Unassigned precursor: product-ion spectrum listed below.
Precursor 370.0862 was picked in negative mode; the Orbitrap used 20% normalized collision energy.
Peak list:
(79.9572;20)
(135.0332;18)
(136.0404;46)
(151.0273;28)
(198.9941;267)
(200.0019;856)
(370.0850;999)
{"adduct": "[M-H]-", "formula": "C18H17N3O4S", "smiles": "NC(=O)c1cc(S(=O)(=O)Nc2ccc3cc(C4CC4)[nH]c3c2)ccc1O", "name": "CD73-IN-1"}
